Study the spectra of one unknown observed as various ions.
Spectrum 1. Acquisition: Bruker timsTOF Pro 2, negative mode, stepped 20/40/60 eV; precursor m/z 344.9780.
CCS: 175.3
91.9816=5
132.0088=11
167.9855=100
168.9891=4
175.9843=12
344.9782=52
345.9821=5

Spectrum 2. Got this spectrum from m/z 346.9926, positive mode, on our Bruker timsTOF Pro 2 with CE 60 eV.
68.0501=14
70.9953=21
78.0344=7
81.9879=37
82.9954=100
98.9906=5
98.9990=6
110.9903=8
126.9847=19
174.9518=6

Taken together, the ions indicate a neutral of 345.9853 from 344.9780 as [M-H]-; 345.9853 from 346.9926 as [M+H]+.
Determine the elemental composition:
C12H11ClN2O4S2
For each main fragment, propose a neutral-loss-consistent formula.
from the [M-H]- precursor, 175.9843 C5H6NO2S2-; 167.9855 C7H3ClNO2-; 132.0088 C7H2NO2-; 91.9816 CH2NO2S-
Connectivity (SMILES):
CNS(=O)(=O)c1csc(C(=O)Nc2ccc(Cl)cc2O)c1
